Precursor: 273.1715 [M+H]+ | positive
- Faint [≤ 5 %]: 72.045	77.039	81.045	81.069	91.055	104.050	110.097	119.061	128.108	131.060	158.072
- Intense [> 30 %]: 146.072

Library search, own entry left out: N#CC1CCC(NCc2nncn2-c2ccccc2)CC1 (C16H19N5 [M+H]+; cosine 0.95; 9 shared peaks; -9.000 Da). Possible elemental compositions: C7H22ClFN8 (+0.8 ppm), C15H20N4O (+1.9 ppm), C8H17FN10 (+7.5 ppm); 10 CHNOPSFCl formulas within 10 ppm. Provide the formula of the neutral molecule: C15H20N4O. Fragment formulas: 146.072 C8H8N3+, 128.108 C7H14NO+, 77.039 C6H5+. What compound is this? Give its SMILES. CC1(C)CC(NCc2nncn2-c2ccccc2)CO1. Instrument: Bruker timsTOF Pro 2. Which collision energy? 40 eV. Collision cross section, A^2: 163.2.
